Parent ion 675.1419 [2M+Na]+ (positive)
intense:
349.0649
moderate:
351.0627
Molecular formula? C14H18N2O3S2. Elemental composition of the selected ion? C28H36N4NaO6S4+. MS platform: Bruker timsTOF Pro 2. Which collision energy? 20 eV. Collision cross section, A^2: 246.3.
